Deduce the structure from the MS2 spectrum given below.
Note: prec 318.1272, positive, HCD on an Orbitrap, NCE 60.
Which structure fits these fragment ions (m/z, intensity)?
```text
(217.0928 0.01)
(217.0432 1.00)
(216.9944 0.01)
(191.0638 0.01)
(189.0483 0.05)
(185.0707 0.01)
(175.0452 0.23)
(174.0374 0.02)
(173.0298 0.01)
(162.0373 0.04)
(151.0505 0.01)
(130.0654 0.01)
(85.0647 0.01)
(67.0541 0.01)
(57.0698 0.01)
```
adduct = [M+H]+
formula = C16H19N3O2S
smiles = O=C(NCc1ccnc(-c2cccs2)c1)NC1CCOCC1
